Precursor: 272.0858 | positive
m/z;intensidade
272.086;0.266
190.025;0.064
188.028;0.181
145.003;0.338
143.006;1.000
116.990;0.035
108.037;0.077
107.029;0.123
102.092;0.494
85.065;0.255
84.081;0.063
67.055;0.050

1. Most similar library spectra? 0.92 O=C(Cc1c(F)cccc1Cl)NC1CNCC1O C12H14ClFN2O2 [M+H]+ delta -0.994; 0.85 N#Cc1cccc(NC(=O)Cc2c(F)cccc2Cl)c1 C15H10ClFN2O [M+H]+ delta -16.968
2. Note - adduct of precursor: [M+H]+
3. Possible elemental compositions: C6H15ClFN7S (+1.1 ppm), C13H15ClFNO2 (+3.6 ppm), C16H14ClNO (+7.9 ppm), C15H14NO2P (+8.5 ppm); 27 CHNOPSFCl formulas within 10 ppm
4. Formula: C13H15ClFNO2
5. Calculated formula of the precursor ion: C13H16ClFNO2+
6. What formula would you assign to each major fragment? 188.028 C8H8ClFNO+, 143.006 C7H5ClF+, 107.029 C7H4F+, 102.092 C5H12NO+, 85.065 C5H9O+
7. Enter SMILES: C1CCC(CNC(=O)Cc2c(F)cccc2Cl)O1
8. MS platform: Bruker timsTOF Pro 2
9. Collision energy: 20/40/60 eV combined
10. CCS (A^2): 156.6
